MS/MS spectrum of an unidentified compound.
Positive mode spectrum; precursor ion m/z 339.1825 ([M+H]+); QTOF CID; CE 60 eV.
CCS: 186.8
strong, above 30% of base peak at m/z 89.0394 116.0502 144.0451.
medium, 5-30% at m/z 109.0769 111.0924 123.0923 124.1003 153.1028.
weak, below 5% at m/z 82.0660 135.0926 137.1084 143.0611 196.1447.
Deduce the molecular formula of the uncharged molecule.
C19H22N4O2
Predicted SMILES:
Cc1nn(C)c(C)c1C1COCCN1C(=O)c1cc2ccccc2[nH]1
